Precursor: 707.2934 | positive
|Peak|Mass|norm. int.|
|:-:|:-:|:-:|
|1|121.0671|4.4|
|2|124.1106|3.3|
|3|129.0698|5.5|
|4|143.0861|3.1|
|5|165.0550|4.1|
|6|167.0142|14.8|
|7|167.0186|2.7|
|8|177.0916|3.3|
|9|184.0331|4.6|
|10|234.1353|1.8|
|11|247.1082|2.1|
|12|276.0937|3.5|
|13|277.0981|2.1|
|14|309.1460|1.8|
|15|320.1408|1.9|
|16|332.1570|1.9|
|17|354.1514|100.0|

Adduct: [2M+H]+
Formula: C21H20FNO3
Fragments: 167.0142 C8H4FO3+, 143.0861 C11H11+, 129.0698 C10H9+
Smiles: O=C(O)c1ccc(C(=O)N2CC(c3ccccc3)C3CCCC32)c(F)c1
Instrument: Bruker timsTOF Pro 2
Collision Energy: 60 eV
Ccs: 256.7
